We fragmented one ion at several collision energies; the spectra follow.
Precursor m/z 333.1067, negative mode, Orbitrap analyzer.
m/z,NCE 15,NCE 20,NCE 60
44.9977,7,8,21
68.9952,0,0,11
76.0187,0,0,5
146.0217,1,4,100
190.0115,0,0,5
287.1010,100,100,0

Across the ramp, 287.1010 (C13H14F3N2O2-) is the base peak at the low end and 146.0217 (C6H3F3N-) at the high end.
1. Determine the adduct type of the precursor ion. [M+HCOO]-
2. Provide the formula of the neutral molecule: C13H15F3N2O2
3. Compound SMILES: O=C(NCC1CCCOC1)c1ccc(C(F)(F)F)nc1
